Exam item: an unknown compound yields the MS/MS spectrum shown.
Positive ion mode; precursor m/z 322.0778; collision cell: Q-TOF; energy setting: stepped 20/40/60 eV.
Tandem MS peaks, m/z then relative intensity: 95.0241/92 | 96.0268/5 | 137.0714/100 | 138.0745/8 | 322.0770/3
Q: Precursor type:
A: [M+H]+
Q: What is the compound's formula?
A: C15H16ClN3OS
Q: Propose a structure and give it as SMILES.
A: c12ccc(Cl)cc1N(C(=O)c1ccn(C(C)C)n1)CCS2
